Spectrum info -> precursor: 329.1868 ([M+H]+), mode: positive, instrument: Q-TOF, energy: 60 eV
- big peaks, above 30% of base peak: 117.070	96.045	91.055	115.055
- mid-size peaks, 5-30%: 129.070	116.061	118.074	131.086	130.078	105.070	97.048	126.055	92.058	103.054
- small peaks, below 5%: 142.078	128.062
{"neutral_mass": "328.1787", "precursor_ion": "C19H25N2O3+", "fragments": "117.070 C9H9+, 96.045 C5H6NO+, 91.055 C7H7+", "diagnostic_ions": "91.055 = benzyl/tropylium", "formula": "C19H24N2O3", "rdbe": "9", "groups": "amide, benzene ring, pyrrolidine", "smiles": "Cc1cc(COCC(=O)N2CC(C)(C)CC2c2ccccc2)no1", "name": "1-(4,4-dimethyl-2-phenylpyrrolidin-1-yl)-2-[(5-methyl-1,2-oxazol-3-yl)methoxy]ethan-1-one"}
